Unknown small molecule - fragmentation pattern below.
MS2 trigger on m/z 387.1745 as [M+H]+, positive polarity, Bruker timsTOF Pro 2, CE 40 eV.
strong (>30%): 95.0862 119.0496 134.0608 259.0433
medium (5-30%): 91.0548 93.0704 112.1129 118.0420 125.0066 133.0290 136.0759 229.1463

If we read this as [M+H]+, the neutral should be 387.1745 - 1.0073 = 386.1672 Da.
100 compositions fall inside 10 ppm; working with C21H26N2O3S (+2.1 ppm; RDBE 10).
Fragment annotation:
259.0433 C14H11O3S+, loss of C7H16N2
134.0608 C8H8NO+, loss of C13H19NO2S
119.0496 C8H7O+, loss of C13H20N2O2S
112.1129 C7H14N+, loss of C14H13NO3S
95.0862 C7H11+, loss of C14H16N2O3S
Fragment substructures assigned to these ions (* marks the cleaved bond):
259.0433 *C(=O)c1cccc(CS(=O)(=O)c2ccccc2)c1
134.0608 *Cc1cccc(C(=O)N*)c1
119.0496 *Cc1cccc(C(*)=O)c1
112.1129 *C1CCC(CN)CC1
Structure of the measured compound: 3-[(benzenesulfonyl)methyl]-N-[(1r,4r)-4-(aminomethyl)cyclohexyl]benzamide, C21H26N2O3S, NCC1CCC(NC(=O)c2cccc(CS(=O)(=O)c3ccccc3)c2)CC1.
